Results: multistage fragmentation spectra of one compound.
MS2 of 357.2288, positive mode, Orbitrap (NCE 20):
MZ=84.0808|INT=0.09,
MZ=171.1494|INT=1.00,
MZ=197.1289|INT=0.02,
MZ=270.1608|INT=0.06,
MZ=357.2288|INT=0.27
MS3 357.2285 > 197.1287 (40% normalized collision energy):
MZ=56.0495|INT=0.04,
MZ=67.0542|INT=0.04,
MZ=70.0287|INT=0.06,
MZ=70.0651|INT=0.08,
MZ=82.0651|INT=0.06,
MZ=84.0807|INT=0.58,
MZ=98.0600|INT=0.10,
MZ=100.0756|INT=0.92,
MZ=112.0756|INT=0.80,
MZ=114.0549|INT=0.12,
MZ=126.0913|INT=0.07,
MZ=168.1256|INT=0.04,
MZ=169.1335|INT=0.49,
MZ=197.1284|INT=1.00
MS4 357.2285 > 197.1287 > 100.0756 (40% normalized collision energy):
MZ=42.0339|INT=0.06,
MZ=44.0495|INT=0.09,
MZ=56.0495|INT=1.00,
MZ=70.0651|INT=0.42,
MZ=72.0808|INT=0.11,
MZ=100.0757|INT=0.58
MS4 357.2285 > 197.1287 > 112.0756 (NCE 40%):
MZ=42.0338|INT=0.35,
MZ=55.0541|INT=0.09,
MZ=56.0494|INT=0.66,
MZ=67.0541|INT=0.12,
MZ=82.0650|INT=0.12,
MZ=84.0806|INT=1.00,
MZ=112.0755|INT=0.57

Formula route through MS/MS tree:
C20H29N4O2+ -(C10H12N2)-> C10H17N2O2+ -(C5H7NO)-> C5H10NO+
C20H29N4O2+ -(C10H12N2)-> C10H17N2O2+ -(C4H7NO)-> C6H10NO+
Q: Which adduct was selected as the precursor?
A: [M+H]+
Q: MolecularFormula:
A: C20H28N4O2
Q: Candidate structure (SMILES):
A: O=C(NCCc1c[nH]c2ccccc12)N1CCCC1CN1CCOCC1
